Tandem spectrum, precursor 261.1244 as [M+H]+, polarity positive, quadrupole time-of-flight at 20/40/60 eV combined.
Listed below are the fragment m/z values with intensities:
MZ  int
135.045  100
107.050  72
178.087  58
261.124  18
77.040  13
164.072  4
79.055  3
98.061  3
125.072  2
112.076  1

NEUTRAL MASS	260.1161
PRECURSOR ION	C14H17N2O3+
FRAGMENTS	178.087 C10H12NO2+, 164.072 C9H10NO2+, 135.045 C8H7O2+, 107.050 C7H7O+, 77.040 C6H5+
DIAGNOSTIC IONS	77.040 = phenyl
FORMULA	C14H16N2O3
RDBE	8
GROUPS	carboxylic acid; tertiary amine; benzene ring
SMILES	c1c(CN(C)Cc2ccc(C(=O)O)cc2)noc1C
